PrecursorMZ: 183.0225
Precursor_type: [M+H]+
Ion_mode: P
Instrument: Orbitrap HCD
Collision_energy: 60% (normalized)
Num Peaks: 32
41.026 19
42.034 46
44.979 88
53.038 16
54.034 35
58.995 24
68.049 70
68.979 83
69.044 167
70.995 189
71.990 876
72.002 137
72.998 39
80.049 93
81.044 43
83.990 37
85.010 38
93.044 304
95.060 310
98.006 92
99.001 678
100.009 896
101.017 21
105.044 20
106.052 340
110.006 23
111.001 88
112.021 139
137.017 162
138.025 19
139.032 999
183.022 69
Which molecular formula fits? C7H6N2O2S. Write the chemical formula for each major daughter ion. 139.032 C6H7N2S+, 137.017 C6H5N2S+. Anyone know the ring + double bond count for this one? 6. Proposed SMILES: O=C(O)c1sc2nccn2c1C.
